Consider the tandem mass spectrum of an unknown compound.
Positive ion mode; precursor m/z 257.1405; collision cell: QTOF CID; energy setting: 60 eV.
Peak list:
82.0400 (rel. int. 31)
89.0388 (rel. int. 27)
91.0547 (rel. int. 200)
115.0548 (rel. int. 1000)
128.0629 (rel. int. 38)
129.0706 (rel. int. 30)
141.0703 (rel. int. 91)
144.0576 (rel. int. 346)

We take [M+H]+, so the intact neutral weighs 257.1405 - 1.0073 = 256.1332 Da.
Entry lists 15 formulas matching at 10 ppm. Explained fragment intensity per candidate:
C11H17FN4O2 -1.3 ppm, 36%
C14H16N4O +3.2 ppm, 100%
C12H21N2O2P -3.3 ppm, 35%
C7H13FN10 +9.2 ppm, 80%
Top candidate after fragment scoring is C14H16N4O at +3.2 ppm with RDBE 9.
Fragments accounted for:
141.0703 C11H9+, loss of C3H8N4O
128.0629 C10H8+, loss of C4H9N4O
115.0548 C9H7+, loss of C5H10N4O
91.0547 C7H7+, loss of C7H10N4O; benzyl/tropylium
82.0400 C3H4N3+, loss of C11H13NO
For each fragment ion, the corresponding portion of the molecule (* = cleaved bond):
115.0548 *c1ccccc1C1CC1*
91.0547 *c1ccccc1C
82.0400 *Cc1nnc[nH]1
Conclusion: 2-(2-methylphenyl)-N-[(4H-1,2,4-triazol-3-yl)methyl]cyclopropane-1-carboxamide, C14H16N4O, Cc1ccccc1C1CC1C(=O)NCc1nnc[nH]1.
